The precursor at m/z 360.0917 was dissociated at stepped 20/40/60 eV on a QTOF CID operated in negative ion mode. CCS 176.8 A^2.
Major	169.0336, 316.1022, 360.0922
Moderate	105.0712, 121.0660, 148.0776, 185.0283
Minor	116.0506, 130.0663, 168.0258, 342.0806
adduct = [M-H]-
formula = C18H19NO5S
smiles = Cc1cc(S(=O)(=O)N2CC(O)Cc3ccccc32)cc(C(=O)O)c1C
